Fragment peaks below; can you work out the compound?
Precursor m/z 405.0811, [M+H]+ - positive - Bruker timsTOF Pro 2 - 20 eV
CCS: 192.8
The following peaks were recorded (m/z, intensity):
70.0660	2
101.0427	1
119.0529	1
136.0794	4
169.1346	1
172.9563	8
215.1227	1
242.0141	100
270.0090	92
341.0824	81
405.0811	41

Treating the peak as [M+H]+ leaves a neutral of 405.0811 - 1.0073 = 404.0738 Da.
240 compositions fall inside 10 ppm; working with C17H22Cl2N2O3S (+2.5 ppm; RDBE 7).
Given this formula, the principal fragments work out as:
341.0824 C16H19Cl2N2O2+, loss of CH4OS
270.0090 C12H10Cl2NO2+, loss of C5H13NOS
242.0141 C11H10Cl2NO+, loss of C6H13NO2S
172.9563 C7H3Cl2O+, loss of C10H20N2O2S
136.0794 C5H14NOS+, loss of C12H9Cl2NO2
Possible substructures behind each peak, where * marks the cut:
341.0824 *CCC(C)NC(=O)C1CCCN1C(=O)c1cc(Cl)cc(Cl)c1
270.0090 *C(=O)C1CCCN1C(=O)c1cc(Cl)cc(Cl)c1
242.0141 *C1CCCN1C(=O)c1cc(Cl)cc(Cl)c1
172.9563 *C(=O)c1cc(Cl)cc(Cl)c1
Annotation: CC(CCS(C)=O)NC(=O)C1CCCN1C(=O)c1cc(Cl)cc(Cl)c1, C17H22Cl2N2O3S
